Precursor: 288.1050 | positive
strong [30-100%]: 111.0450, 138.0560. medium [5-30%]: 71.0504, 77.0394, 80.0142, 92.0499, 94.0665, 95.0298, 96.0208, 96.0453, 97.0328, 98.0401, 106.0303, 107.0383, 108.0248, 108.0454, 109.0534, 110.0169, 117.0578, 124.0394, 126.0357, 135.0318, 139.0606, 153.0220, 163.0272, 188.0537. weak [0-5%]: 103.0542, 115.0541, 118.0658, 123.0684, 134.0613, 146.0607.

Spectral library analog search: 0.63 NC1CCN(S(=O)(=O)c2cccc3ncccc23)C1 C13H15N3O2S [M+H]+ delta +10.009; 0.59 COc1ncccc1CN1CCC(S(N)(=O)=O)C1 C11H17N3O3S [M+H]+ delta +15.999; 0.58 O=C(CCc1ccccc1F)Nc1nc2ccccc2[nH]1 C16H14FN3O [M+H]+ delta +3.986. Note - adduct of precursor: [M+H]+. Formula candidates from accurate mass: C11H18ClN5S (+2.0 ppm), C13H15F2NO4 (+2.8 ppm), C11H17F4NOS (+3.6 ppm), C13H16ClF2N3 (-8.2 ppm), C8H22ClN5S2 (-9.7 ppm); 33 CHNOPSFCl formulas within 10 ppm. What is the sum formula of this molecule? C13H15F2NO4. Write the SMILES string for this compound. O(c1cc(NC(=O)C2CCCO2)ccc1OC)C(F)F. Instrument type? Bruker timsTOF Pro 2. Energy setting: 60 eV. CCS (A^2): 163.6.
